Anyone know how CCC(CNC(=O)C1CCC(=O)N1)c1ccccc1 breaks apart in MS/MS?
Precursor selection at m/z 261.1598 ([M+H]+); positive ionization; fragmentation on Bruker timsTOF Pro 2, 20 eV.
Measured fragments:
91.0545 999
150.1282 995
84.0445 749
133.1016 718
261.1600 573
129.0666 151
233.1637 30
